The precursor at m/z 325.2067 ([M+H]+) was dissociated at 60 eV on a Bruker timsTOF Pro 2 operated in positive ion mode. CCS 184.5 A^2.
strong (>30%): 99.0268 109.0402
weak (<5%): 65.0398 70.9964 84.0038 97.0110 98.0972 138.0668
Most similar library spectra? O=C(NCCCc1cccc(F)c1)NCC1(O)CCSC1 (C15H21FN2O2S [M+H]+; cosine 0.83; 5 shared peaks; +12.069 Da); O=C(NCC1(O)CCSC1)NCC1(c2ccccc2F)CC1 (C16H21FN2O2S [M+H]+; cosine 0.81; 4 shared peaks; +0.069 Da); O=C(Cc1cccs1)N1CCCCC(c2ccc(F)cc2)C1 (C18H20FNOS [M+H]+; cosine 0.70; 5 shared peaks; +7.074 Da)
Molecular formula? C16H28N4OS
Q: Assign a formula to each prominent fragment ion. 109.0402 C5H5N2O+, 99.0268 C5H7S+, 97.0110 C5H5S+, 65.0398 C5H5+
Sum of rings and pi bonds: 5
Resolved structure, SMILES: Cc1cc(C(=O)NCC2(N(C)C)CCSC2)nn1C(C)(C)C
